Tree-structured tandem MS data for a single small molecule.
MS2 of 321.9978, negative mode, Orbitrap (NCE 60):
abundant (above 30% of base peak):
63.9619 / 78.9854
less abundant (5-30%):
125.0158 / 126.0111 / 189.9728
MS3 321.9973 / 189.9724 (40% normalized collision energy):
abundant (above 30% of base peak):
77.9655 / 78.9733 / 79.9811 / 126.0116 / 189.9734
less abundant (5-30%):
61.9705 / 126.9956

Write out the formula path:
C11H13ClNO4S2-, minus C5H8O2S gives C6H5ClNO2S-
- How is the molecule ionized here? [M-H]-
- Formula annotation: C11H14ClNO4S2
- Annotated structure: CC1(NS(=O)(=O)c2ccc(Cl)cc2)CCS(=O)(=O)C1
- So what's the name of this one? 4-chloro-N-(3-methyl-1,1-dioxothiolan-3-yl)benzenesulfonamide
